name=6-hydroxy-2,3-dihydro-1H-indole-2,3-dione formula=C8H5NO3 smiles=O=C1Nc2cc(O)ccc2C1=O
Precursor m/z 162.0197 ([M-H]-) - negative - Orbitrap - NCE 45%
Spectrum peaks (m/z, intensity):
Intense (> 30 %): [65.9979, 134.0240]
Moderate (5–30 %): [90.0342, 162.0187]
